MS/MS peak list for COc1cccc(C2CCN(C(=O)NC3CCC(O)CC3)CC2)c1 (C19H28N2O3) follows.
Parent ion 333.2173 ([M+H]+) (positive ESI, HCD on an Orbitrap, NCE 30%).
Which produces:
mz,intensity
84.080,5
175.111,5
192.138,100
218.117,15
